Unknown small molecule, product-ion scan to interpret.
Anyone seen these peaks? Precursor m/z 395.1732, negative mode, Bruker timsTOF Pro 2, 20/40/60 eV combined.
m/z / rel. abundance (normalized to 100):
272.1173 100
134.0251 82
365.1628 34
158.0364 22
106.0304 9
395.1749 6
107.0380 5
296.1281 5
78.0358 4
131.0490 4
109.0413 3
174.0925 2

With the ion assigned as [M-H]-, the free molecule has mass 395.1732 + 1.0073 = 396.1805.
We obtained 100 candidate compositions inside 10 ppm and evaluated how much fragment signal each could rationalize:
C14H24N10O2S +0.1 ppm, 98%
C18H25FN4O5 -1.1 ppm, 100%
C21H24N4O4 +1.8 ppm, 100%
C11H25FN10O3S -2.8 ppm, 100%
Parsimony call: C21H24N4O4 (+1.8 ppm, RDBE 12) beats C18H25FN4O5, which covers the fragments equally but needs more heteroatom kinds.
Going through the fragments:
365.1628 C20H21N4O3-, loss of formaldehyde (CH2O)
158.0364 C8H4N3O-, loss of C13H19NO3
134.0251 C7H4NO2-, loss of C14H19N3O2
106.0304 C6H4NO-, loss of C15H19N3O3
78.0358 C5H4N-, loss of C16H19N3O4
Fragmentation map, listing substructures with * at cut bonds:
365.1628 *CC(CN(*)CC1CC1)C(=O)Nc1ccc(OCc2noc(C3CC3)n2)cc1
134.0251 *Oc1ccc(NC(*)=O)cc1
106.0304 *Nc1ccc(O*)cc1
Verdict: O=C1CC(C(=O)Nc2ccc(OCc3noc(C4CC4)n3)cc2)CN1CC1CC1 (formula C21H24N4O4).
